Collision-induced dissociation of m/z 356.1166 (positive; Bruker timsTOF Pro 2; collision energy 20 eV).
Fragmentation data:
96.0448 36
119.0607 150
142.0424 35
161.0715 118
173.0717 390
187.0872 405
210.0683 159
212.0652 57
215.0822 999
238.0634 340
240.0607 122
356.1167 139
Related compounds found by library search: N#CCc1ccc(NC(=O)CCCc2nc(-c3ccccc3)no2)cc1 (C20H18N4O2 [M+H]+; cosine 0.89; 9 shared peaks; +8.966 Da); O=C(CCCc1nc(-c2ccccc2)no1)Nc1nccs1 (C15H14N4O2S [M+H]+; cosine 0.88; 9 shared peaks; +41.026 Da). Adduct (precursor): [M+H]+. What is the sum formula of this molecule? C19H18ClN3O2. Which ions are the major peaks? 215.0822 C12H11N2O2+; 187.0872 C11H11N2O+; 173.0717 C10H9N2O+. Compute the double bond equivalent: 12. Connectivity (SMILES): Cc1cc(Cl)ccc1NC(=O)CCCc1nc(-c2ccccc2)no1.
